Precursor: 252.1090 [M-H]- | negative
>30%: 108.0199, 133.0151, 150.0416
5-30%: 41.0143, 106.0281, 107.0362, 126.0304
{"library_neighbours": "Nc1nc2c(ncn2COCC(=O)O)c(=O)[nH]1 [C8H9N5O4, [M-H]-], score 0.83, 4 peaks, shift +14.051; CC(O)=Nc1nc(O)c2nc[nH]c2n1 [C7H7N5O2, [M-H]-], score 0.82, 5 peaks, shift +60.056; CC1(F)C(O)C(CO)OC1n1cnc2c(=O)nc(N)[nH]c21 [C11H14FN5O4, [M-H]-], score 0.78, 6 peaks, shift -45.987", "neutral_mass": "253.1175", "candidate_formulas": "C9H19NO7 (+0.5 ppm), C10H18ClF2N3 (+2.2 ppm), C10H23NO2S2 (-2.9 ppm), C8H17F2N5S (-3.9 ppm), C10H15N5O3 (-4.8 ppm); 6 CHNOPSFCl formulas within 5 ppm", "formula": "C10H15N5O3", "fragments": "150.0416 C5H4N5O-, 133.0151 C5HN4O-, 106.0281 C4H2N4-", "class": "Imidazopyrimidines", "groups": "alcohol, imidazole, pyrimidine", "name": "Omaciclovir", "smiles": "Nc1nc(=O)c2ncn(CC(CO)CCO)c2[nH]1", "instrument": "Orbitrap ID-X", "collision_energy": "NCE 60%"}
